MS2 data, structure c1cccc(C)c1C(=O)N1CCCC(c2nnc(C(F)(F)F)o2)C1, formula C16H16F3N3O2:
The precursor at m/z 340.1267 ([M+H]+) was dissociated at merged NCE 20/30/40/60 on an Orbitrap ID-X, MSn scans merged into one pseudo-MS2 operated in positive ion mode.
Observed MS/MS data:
strong (>30%): 65.0385 [C5H5+] 91.0541 [C7H7+] 119.0488 [C8H7O+]
medium (5-30%): 109.0646 340.1262 [C16H17F3N3O2+]
weak (<5%): 63.0229 [C5H3+]
